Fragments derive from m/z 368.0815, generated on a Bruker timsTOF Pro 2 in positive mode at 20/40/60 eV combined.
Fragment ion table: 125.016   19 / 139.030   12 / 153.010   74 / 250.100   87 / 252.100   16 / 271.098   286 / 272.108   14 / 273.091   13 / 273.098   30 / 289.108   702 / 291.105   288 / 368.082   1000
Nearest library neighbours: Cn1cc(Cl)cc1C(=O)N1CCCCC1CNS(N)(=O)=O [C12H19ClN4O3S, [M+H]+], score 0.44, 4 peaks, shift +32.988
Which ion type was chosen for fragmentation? [M+Na]+
Which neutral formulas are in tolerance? C14H20ClN3O3S (+2.6 ppm), C12H11N9O4 (-3.2 ppm), C9H17F6N3O2S (-6.6 ppm), C8H18F2N7O2PS (-7.4 ppm), C12H19F3NO5P (-8.7 ppm); 88 CHNOPSFCl formulas within 10 ppm
Neutral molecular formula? C14H20ClN3O3S
Tentative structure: Cc1ccc(C(=O)N2CCCCC2CNS(N)(=O)=O)c(Cl)c1
